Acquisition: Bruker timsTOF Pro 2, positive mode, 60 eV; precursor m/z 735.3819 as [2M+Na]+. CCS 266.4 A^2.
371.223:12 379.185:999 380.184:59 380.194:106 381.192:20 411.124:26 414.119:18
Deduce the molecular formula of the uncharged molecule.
C18H24N6O2
